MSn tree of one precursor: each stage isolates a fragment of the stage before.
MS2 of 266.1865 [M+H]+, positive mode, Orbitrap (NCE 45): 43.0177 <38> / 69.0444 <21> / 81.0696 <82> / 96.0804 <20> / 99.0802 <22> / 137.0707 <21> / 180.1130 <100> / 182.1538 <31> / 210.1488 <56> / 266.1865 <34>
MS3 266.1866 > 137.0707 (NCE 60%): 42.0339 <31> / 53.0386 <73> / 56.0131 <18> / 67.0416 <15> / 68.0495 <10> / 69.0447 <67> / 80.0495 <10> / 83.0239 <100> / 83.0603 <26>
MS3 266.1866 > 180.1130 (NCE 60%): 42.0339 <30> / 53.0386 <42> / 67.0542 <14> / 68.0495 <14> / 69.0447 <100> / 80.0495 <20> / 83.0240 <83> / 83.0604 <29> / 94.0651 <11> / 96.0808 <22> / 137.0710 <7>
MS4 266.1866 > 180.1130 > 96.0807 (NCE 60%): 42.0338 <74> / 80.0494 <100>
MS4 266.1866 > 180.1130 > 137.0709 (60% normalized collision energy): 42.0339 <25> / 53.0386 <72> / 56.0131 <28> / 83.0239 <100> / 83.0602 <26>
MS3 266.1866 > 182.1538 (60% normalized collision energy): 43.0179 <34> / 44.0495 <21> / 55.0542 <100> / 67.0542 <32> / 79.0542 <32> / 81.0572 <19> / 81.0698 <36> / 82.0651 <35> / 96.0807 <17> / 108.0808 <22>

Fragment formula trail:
C14H24N3O2+ -(C7H15NO)-> C7H9N2O+
C14H24N3O2+ -(C5H10O)-> C9H14N3O+ -(C3H4N2O)-> C6H10N+
C14H24N3O2+ -(C5H10O)-> C9H14N3O+ -(C2H5N)-> C7H9N2O+
C14H24N3O2+ -(C3H4N2O)-> C11H20NO+
{"formula": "C14H23N3O2", "smiles": "C1CN(CC2CCCCO2)CCC1c1nc(C)no1"}
